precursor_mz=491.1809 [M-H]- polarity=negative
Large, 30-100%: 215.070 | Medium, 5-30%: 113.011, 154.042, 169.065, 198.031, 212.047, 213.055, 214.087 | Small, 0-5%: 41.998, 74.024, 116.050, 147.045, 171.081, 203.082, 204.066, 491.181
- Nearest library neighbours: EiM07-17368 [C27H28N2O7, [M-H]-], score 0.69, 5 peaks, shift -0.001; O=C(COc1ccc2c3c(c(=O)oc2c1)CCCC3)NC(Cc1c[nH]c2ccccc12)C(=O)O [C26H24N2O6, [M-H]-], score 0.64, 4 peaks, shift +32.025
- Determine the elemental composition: C27H28N2O7
- Peak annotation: 215.070 C13H11O3-, 214.087 C13H12NO2-, 198.031 C12H6O3-
- Resolved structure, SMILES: Cc1c(OCC(=O)NC(Cc2ccccc2)C(=O)NCCC(=O)O)ccc2c3c(c(=O)oc12)CCC3
- Give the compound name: EiM07-17364
- Which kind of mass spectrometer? Orbitrap ID-X, MSn scans merged into one pseudo-MS2
- Collision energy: stepped or merged NCE 20/30/40/60
